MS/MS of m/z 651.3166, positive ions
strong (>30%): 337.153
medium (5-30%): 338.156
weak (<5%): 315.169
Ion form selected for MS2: [2M+Na]+. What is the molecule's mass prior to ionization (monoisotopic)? 314.1630. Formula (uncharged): C18H22N2O3. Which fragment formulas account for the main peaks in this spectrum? 337.153 C18H22N2NaO3+. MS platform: Bruker timsTOF Pro 2. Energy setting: 20 eV. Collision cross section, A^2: 260.3.
